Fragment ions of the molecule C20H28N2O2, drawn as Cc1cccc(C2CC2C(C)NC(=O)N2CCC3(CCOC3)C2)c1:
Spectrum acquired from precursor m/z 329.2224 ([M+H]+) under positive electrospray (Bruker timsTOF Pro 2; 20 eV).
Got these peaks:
329.2228 1.00 C20H29N2O2+; 197.1294 0.22 C10H17N2O2+; 171.1135 0.15 C8H15N2O2+; 159.1176 0.41 C12H15+; 154.0870 0.63 C8H12NO2+; 128.1076 0.06 C7H14NO+; 126.0916 0.02 C7H12NO+; 126.0554 0.03 C6H8NO2+; 111.0808 0.07 C7H11O+; 93.0699 0.03 C7H9+
Collision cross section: 185.9
